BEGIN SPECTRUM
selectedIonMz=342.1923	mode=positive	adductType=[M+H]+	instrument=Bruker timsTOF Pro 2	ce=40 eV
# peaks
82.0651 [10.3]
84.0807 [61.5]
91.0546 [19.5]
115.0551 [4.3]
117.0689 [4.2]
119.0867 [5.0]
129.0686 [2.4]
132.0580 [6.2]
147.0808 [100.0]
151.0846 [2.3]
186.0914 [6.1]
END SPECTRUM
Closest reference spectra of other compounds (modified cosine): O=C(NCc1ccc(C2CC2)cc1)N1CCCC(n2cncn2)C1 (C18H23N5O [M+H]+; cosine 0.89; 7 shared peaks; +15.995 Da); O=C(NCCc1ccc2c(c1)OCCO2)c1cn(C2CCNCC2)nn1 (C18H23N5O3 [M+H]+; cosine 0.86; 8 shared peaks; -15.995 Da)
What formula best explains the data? C18H23N5O2
Assign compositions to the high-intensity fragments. 147.0808 C10H11O+, 132.0580 C7H6N3+, 119.0867 C9H11+, 117.0689 C9H9+, 115.0551 C9H7+, 91.0546 C7H7+, 84.0807 C5H10N+, 82.0651 C5H8N+
Diagnostic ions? 91.0546 = benzyl/tropylium, 84.0807 = tetrahydropyridinium (piperidine type)
SMILES: COc1cccc2c1CCC2NC(=O)c1cn(C2CCNCC2)nn1
